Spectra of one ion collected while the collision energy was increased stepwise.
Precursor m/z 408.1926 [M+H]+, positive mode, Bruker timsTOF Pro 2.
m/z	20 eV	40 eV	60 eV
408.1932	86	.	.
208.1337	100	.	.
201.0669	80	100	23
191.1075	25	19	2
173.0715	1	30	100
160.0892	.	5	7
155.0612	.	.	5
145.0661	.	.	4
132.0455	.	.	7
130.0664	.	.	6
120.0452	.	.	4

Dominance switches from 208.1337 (C12H18NO2+) to 173.0715 (C10H9N2O+) across the collision energy range.
1. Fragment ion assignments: 208.1337 C12H18NO2+, 201.0669 C11H9N2O2+, 191.1075 C12H15O2+, 173.0715 C10H9N2O+
2. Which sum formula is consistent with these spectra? C23H25N3O4
3. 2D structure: COc1ccc(C2CCCN2C(=O)CCc2nc(=O)c3ccccc3[nH]2)cc1OC
